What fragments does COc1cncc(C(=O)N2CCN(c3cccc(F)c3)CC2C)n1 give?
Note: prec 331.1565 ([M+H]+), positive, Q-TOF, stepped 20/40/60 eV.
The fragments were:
mz_array = np.array([79.0303,82.0298,109.0407,127.0513,136.0520,137.0410,138.0724,150.0725,152.0876,180.0778,193.1147,194.0970,220.1090,270.1043,274.0995,288.1152,313.1465,331.1568])
intensity_array = np.array([52,36,852,37,318,134,31,25,41,855,60,56,64,24,238,104,57,1000])
annotation = ["","","","","","","C8H9FN+","C9H9FN+","C9H11FN+","C8H10N3O2+","C11H14FN2+","","C11H14N3O2+","C15H13FN3O+","C14H13FN3O2+","C15H15FN3O2+","C17H18FN4O+","C17H20FN4O2+"]
Ion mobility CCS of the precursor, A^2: 176.8
